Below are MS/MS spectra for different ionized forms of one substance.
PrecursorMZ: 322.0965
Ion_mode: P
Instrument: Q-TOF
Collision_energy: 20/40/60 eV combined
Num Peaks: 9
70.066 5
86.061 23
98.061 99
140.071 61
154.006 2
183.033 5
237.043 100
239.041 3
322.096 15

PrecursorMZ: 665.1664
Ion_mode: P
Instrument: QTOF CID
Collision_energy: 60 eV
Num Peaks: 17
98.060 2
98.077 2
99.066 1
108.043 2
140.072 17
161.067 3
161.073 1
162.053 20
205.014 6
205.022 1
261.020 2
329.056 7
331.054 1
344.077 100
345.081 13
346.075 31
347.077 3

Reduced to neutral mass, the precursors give 321.0892 from 322.0965 as [M+H]+, 321.0886 from 665.1664 as [2M+Na]+.
formula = C15H16ClN3O3
fragments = from the [2M+Na]+ precursor, 344.077 C15H16ClN3NaO3+; 205.014 C8H7ClN2NaO+
name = 1-{2-[3-(3-chloro-2-methoxyphenyl)-1,2,4-oxadiazol-5-yl]ethyl}pyrrolidin-2-one
smiles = COc1c(Cl)cccc1-c1noc(CCN2CCCC2=O)n1
